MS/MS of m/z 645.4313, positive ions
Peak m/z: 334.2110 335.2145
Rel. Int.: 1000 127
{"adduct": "[2M+Na]+", "neutral_mass": "311.2209", "formula": "C16H29N3O3", "fragments": "334.2110 C16H29N3NaO3+", "instrument": "Bruker timsTOF Pro 2", "collision_energy": "20/40/60 eV combined", "ccs": "265.2"}
